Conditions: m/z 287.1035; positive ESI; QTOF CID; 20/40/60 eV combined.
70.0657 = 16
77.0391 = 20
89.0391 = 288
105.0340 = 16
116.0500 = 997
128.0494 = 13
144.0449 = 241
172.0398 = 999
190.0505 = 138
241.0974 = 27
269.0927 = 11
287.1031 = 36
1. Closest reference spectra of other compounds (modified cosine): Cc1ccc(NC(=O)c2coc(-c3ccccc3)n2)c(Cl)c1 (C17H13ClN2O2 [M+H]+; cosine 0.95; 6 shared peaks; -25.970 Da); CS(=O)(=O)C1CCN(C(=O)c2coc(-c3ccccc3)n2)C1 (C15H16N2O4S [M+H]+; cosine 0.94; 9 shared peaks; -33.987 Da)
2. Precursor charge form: [M+H]+
3. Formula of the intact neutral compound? C15H14N2O4
4. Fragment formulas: 172.0398 C10H6NO2+, 144.0449 C9H6NO+, 116.0500 C8H6N+
5. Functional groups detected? carboxylic acid; amide; benzene ring
6. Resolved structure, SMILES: c1oc(-c2ccccc2)nc1C(=O)N(CC(=O)O)C1CC1
